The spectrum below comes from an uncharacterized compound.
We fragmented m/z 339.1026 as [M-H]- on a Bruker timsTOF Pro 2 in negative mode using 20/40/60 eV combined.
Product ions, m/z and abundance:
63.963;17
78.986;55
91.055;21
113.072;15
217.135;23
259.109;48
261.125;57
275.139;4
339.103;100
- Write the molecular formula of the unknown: C15H20N2O5S
- Canonical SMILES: CS(=O)(=O)N1CCCC1C(=O)NCCc1cccc(C(=O)O)c1
